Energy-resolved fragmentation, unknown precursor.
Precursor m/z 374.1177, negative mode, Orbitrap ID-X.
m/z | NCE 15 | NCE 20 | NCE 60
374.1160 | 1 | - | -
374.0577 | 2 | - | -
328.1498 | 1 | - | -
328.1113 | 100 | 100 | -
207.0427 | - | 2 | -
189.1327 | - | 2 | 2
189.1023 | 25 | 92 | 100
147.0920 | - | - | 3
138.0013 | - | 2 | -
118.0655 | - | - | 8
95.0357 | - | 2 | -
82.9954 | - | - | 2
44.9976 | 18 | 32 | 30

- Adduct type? [M+HCOO]-
- Major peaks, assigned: 328.1113 C17H18N3O2S-
- Predicted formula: C17H19N3O2S
- What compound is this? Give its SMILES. CC(=O)N1CCc2ccc(NC(=O)NCc3cccs3)cc2C1
